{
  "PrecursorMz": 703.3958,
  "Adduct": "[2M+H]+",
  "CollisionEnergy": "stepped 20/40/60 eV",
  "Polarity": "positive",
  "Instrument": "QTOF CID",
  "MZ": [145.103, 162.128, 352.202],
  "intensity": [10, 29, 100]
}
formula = C21H25N3O2
groups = amide, urea, benzene ring, pyrrolidine
smiles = CNC(=O)c1cccc(CNC(=O)N2CCCC2Cc2ccccc2)c1
